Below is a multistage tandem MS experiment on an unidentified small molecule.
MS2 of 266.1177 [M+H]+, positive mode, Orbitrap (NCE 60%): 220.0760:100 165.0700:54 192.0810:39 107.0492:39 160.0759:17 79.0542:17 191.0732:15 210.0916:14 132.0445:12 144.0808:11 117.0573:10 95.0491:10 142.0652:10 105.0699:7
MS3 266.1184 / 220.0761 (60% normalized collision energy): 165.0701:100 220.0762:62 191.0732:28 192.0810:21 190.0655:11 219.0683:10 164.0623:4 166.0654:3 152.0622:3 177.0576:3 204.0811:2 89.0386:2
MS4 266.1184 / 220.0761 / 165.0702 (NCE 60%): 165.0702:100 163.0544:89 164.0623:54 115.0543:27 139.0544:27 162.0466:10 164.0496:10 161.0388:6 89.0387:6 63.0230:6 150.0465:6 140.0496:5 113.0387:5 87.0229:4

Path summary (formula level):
C17H16NO2+, minus C2H6O gives C15H10NO+, minus C2HNO gives C13H9+
- Formula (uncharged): C17H15NO2
- Can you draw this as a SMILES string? CCOc1ccccc1C=C1C(=O)Nc2ccccc21
